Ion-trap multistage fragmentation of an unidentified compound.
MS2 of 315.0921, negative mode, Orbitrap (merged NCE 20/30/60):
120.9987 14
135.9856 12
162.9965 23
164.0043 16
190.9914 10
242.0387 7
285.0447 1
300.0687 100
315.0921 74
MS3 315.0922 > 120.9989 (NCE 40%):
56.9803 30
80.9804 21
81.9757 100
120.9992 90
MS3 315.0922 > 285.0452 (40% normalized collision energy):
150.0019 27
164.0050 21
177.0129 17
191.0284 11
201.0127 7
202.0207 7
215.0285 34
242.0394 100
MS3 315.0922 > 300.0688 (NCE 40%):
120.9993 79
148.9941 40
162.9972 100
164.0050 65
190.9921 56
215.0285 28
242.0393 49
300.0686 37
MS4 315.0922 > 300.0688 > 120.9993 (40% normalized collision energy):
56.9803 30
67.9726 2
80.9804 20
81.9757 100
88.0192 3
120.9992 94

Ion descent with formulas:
C15H15N4O2S- -(C9H12N3O2)-> C6H3NS-
C15H15N4O2S- -(C2H6)-> C13H9N4O2S-
C15H15N4O2S- -(CH3)-> C14H12N4O2S- -(C8H9N3O2)-> C6H3NS-
What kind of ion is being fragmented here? [M-H]-. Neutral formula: C15H16N4O2S. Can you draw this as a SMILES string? CCn1nc(C)cc1C(=O)Nc1nc2ccc(OC)cc2s1.
